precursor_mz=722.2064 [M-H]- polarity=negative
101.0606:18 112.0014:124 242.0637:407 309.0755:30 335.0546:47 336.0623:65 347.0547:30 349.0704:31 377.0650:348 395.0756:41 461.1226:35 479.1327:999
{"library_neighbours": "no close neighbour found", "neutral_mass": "723.2139", "formula": "C34H36F3NO13", "class": "Anthracyclines", "smiles": "CCCCC(=O)OCC(=O)C1(O)Cc2c(O)c3c(c(O)c2C(OC2CC(NC(=O)C(F)(F)F)C(O)C(C)O2)C1)C(=O)c1c(OC)cccc1C3=O", "name": "Valrubicin", "instrument": "Orbitrap ID-X", "collision_energy": "20% (normalized)"}
